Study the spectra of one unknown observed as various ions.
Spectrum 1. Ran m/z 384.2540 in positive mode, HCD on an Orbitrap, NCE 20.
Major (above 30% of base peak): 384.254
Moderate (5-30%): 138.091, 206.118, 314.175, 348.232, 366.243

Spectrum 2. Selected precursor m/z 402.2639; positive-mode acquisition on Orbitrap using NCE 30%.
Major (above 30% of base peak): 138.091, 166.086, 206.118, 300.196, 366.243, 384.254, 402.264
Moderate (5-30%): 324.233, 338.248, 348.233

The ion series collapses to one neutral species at 401.2573 from 384.2540 as [M+H-H2O]+; 401.2566 from 402.2639 as [M+H]+.
Top-ranked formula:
C24H35NO4
Give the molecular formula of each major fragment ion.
from the [M+H-H2O]+ precursor, 366.243 C24H32NO2+; 348.232 C24H30NO+; 314.175 C19H24NO3+; 206.118 C12H16NO2+
Structural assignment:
CC1=CC2C=C(C)C(C)C3C(CC(C)C)NC(=O)C23C(=O)C=CC(O)C(O)CC1
What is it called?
Aspochalasin D
